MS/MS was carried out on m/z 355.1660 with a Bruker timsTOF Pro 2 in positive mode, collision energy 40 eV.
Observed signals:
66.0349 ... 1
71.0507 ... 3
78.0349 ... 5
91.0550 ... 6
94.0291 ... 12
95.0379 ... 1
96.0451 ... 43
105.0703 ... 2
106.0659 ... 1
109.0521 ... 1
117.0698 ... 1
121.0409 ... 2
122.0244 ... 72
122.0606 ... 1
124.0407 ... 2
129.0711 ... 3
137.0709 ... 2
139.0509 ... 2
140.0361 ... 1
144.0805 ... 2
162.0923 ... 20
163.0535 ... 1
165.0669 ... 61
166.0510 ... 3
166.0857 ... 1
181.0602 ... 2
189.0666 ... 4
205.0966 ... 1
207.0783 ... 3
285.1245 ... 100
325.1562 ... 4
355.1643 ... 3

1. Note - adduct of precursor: [M+H]+
2. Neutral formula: C20H22N2O4
3. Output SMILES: c1ccccc1C1COCCN1C(=O)c1ccnc(OC2CCOC2)c1
